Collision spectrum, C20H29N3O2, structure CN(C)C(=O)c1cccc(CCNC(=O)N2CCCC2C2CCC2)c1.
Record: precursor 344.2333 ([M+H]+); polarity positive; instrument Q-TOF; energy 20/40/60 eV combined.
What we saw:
152.1078=100 = C9H14NO+, 344.2335=98 = C20H30N3O2+, 193.1343=70 = C11H17N2O+, 124.1130=41 = C8H14N+, 219.1131=40 = C12H15N2O2+, 126.1285=37 = C8H16N+, 148.0765=37 = C9H10NO+, 109.1020=36 = C8H13+, 67.0547=31 = C5H7+, 79.0546=22 = C6H7+, 96.0816=21 = C6H10N+, 176.1077=20 = C11H14NO+, 131.0499=19 = C9H7O+, 81.0704=19 = C6H9+, 174.0556=18 = C10H8NO2+
CCS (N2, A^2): 179.9
